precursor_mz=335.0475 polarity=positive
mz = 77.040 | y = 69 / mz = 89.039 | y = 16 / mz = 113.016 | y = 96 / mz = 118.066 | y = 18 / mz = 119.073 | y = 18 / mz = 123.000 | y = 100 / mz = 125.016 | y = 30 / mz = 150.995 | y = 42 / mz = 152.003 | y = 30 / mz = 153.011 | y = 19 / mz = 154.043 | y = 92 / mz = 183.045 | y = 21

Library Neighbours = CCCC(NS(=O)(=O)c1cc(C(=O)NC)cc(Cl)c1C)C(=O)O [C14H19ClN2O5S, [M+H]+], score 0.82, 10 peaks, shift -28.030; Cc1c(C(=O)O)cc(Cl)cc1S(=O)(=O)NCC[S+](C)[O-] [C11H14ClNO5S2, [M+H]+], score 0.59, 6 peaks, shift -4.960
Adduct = [M+H]+
Candidate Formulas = C8H14ClF2N4O4P (-2.1 ppm), C12H12ClF5O3 (+2.1 ppm), C12H15ClN2O5S (+3.6 ppm), C9H19ClN2O5S2 (-6.5 ppm); 115 CHNOPSFCl formulas within 10 ppm
Formula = C12H15ClN2O5S
Smiles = c1(Cl)cc(C(=O)NC)cc(S(=O)(=O)NCCC(=O)O)c1C
Name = 3-[3-chloro-2-methyl-5-(methylcarbamoyl)benzenesulfonamido]propanoic acid
Instrument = Bruker timsTOF Pro 2
Collision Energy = 60 eV
